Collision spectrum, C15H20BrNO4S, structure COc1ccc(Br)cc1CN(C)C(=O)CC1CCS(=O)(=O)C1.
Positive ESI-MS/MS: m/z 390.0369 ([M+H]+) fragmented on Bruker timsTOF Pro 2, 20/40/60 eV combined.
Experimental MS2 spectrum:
dominant (>30%):
198.976 [C8H8BrO+] 168.965 [C7H6Br+]
intermediate (5-30%):
90.047 [C7H6+] 92.062 [C7H8+] 89.039 [C7H5+] 120.057 [C8H8O+] 172.978 390.037 [C15H21BrNO4S+]
minor (<5%):
119.050 [C8H7O+] 196.972
Collision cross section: 176.9
